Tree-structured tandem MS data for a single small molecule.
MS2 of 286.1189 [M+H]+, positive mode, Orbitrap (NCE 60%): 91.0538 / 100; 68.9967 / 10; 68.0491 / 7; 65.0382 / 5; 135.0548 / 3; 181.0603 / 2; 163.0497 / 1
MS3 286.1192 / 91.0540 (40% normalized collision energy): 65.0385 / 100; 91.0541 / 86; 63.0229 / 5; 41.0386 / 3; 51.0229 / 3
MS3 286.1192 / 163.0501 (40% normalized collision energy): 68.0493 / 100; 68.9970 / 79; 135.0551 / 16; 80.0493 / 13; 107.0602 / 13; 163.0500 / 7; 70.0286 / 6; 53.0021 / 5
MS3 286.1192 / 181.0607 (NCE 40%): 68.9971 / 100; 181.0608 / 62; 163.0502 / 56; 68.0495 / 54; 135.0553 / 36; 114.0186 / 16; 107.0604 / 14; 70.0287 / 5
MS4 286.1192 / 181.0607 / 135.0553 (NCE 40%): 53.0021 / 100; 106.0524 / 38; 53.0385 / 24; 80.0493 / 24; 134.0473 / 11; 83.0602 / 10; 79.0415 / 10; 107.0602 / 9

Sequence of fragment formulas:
C15H16N3O3+, minus C8H9N3O3 gives C7H7+
C15H16N3O3+, minus C7H9NO gives C8H7N2O2+
1. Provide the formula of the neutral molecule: C15H15N3O3
2. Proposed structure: O=C(NOCc1ccccc1)c1cnc(C2CC2)[nH]c1=O
3. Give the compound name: N-(benzyloxy)-2-cyclopropyl-6-oxo-1,6-dihydropyrimidine-5-carboxamide
